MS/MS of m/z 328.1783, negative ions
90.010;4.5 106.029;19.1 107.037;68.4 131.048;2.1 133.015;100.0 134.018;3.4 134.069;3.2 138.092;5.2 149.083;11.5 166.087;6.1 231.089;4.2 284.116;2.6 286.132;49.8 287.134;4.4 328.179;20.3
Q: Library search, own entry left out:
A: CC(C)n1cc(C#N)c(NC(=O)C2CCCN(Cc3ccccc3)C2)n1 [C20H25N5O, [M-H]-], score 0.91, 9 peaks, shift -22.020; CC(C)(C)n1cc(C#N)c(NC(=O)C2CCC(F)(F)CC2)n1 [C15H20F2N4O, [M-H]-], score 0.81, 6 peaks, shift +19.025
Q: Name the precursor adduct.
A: [M-H]-
Q: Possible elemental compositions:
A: C9H25ClFN9O (+0.3 ppm), C17H23N5O2 (+1.2 ppm), C13H28FNO7 (+1.8 ppm), C10H28FN7S2 (+7.3 ppm), C10H28N5O5P (+8.4 ppm); 27 CHNOPSFCl formulas within 10 ppm
Q: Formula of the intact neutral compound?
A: C17H23N5O2
Q: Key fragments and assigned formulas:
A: 286.132 C14H16N5O2-; 149.083 C7H9N4-; 133.015 C5HN4O-; 107.037 C4H3N4-; 106.029 C6H4NO-
Q: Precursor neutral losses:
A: C3H6 (propene) to 286.132
Q: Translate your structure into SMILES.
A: CC(C)n1cc(C#N)c(NC(=O)C2CC(=O)N(C3CCCC3)C2)n1
Q: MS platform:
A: Bruker timsTOF Pro 2
Q: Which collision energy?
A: 40 eV
Q: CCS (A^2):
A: 192.3
